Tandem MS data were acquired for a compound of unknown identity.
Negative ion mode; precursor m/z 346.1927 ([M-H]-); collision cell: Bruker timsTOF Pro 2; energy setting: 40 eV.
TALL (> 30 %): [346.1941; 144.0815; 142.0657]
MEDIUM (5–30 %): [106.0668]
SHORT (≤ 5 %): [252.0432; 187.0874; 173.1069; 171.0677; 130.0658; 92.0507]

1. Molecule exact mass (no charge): 347.1998
2. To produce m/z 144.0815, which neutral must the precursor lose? C12H14N2O
3. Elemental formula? C22H25N3O
4. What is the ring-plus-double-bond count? 12
5. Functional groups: amide; aniline nitrogen; benzene ring; indole; piperidine
6. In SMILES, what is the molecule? Cc1cccc2c(CC(=O)NC3CCCN(c4ccccc4)C3)c[nH]c12
